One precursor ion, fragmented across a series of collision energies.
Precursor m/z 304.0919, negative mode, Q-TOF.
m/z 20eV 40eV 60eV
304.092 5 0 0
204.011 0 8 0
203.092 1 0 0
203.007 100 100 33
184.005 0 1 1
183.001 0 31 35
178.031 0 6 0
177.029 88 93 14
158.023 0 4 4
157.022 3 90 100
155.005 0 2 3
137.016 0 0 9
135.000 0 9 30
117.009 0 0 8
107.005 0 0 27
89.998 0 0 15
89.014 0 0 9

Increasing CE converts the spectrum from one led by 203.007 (C7H2F3N2O2-) to one led by 157.022 (C6H3F2N2O-).
Q: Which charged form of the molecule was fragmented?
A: [M-H]-
Q: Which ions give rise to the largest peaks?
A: 203.007 C7H2F3N2O2-, 183.001 C7HF2N2O2-, 177.029 C6H4F3N2O-, 157.022 C6H3F2N2O-, 89.998 C5NO-
Q: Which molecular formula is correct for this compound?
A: C12H14F3N3O3
Q: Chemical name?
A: 1-(oxan-4-yl)-3-[2-oxo-5-(trifluoromethyl)-1,2-dihydropyridin-3-yl]urea
Q: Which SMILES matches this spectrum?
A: O=C(Nc1cc(C(F)(F)F)c[nH]c1=O)NC1CCOCC1
